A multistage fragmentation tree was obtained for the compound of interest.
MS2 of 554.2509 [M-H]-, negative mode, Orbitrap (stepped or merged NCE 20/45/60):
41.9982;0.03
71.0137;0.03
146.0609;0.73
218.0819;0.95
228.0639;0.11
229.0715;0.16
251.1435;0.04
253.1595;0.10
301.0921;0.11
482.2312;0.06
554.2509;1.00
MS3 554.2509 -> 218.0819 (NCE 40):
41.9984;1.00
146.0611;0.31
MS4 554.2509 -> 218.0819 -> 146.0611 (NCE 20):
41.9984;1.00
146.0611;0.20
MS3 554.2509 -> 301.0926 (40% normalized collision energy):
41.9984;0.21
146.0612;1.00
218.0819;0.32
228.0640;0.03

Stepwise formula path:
C32H35F3NO4- -(C20H23F3O)-> C12H12NO3- -(C3H4O2)-> C9H8NO-
C32H35F3NO4- -(C18H21O)-> C14H14F3NO3-
Q: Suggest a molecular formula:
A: C32H36F3NO4
Q: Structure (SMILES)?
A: FC(F)(F)CCC(Oc1cc(C)c(-c2ccc(C(C)(C)C)cc2)c(C)c1)c1ccc(C(=O)NCCC(=O)O)cc1
Q: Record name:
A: Adomeglivant
